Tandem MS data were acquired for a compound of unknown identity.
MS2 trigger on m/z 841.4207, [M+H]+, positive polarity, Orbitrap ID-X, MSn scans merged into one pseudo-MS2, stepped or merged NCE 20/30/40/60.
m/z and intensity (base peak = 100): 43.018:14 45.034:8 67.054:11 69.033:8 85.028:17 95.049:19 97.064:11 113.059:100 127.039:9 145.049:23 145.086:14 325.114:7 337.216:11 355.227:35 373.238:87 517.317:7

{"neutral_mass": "840.4144", "precursor_ion": "C42H65O17+", "fragments": "373.238 C23H33O4+; 355.227 C23H31O3+; 113.059 C6H9O2+", "formula": "C42H64O17", "rdbe": "11", "class": "Organic oxygen compounds > Organooxygen compounds > Carbohydrates and carbohydrate conjugates", "np_class": "Terpenoids / Steroids / Cardenolides", "groups": "lactone, ketone, alcohol, methoxy, glycoside", "smiles": "COC1CC(OC2CCC3(C)C(CCC45CCC(C6=CC(=O)OC6)C(C)(CCC43)C5=O)C2)OC(C)C1OC1OC(COC2OC(CO)C(O)C(O)C2O)C(O)C(O)C1O", "reported_from": "Nerium oleander"}
